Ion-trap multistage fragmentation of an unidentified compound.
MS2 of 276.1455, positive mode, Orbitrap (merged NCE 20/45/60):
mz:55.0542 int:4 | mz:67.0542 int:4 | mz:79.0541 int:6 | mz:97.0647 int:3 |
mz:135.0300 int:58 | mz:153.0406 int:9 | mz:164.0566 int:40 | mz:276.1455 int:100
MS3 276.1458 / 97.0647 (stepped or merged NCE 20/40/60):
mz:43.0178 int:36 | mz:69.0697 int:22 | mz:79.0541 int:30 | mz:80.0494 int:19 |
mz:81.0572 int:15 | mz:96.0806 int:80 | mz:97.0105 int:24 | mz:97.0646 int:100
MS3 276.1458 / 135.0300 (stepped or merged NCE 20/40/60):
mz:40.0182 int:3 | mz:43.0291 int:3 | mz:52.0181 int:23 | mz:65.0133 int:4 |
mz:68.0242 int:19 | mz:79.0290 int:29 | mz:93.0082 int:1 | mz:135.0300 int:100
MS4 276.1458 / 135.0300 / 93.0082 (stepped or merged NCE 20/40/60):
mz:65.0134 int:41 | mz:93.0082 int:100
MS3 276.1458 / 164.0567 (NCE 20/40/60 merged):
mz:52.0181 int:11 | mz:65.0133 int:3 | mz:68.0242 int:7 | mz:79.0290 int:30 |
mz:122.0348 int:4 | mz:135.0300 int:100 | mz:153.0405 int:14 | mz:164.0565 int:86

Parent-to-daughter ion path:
C13H18N5O2+, minus C7H9N5O gives C6H9O+
C13H18N5O2+, minus C8H15NO gives C5H3N4O+, minus CH2N2 gives C4HN2O+
C13H18N5O2+, minus C7H12O gives C6H6N5O+
Precursor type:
[M+H]+
Formula:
C13H17N5O2
SMILES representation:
O=c1[nH]c(N2CCC3(CCCOC3)C2)nc2[nH]ncc12
